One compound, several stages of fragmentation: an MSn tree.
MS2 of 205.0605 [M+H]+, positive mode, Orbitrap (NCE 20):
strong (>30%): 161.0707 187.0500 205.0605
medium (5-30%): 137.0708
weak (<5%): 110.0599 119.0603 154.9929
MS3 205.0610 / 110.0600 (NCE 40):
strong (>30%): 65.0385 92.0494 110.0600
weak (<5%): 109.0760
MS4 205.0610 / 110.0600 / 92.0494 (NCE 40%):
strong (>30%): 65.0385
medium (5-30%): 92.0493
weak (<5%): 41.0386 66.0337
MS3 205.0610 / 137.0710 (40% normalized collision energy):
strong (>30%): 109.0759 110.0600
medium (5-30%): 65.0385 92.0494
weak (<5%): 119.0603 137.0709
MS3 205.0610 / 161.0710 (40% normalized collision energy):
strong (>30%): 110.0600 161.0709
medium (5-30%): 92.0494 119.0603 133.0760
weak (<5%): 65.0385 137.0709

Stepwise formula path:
C10H9N2O3+, minus CO2 gives C9H9N2O+
Formula: C10H8N2O3
Smiles: Cc1ccc2ncc(C(=O)O)c(=O)n2c1
